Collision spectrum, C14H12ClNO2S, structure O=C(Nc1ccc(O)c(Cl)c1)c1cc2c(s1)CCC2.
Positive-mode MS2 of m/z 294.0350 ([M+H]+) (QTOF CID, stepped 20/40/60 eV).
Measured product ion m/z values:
77.0393(4) = C6H5+ / 79.0549(6) / 97.0114(3) = C5H5S+ / 123.0269(7) = C7H7S+ / 125.0427(7) = C7H9S+ / 142.0062(5) = C6H5ClNO+ / 151.0217(100) = C8H7OS+ / 294.0357(53) = C14H13ClNO2S+
CCS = 167.3
